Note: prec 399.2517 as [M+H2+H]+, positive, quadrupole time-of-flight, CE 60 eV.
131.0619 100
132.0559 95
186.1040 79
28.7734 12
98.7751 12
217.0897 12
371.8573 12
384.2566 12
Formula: C21H28N6O2
Fragments: 186.1040 C11H12N3+, 132.0559 C7H6N3+, 131.0619 C8H7N2+
Smiles: N1C(=O)N(C2CCN(c3cc(C#N)ccn3)CC2)C2CCN(C(=O)C(C)C)CC12
